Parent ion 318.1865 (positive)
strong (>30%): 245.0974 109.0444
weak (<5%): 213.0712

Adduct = [M+H]+
Neutral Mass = 317.1791
Candidate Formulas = C10H26F2N5O2P (0.0 ppm), C19H24FNO2 (+0.4 ppm), C14H27F4NS (-2.6 ppm); 10 CHNOPSFCl formulas within 5 ppm
Formula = C19H24FNO2
Fragments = 245.0974 C15H14FO2+, 213.0712 C14H10FO+, 109.0444 C7H6F+
Smiles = CC(C)(C)NCc1ccc(OCc2ccccc2F)c(OC)c1
Instrument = Orbitrap ID-X
Collision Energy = NCE 15%
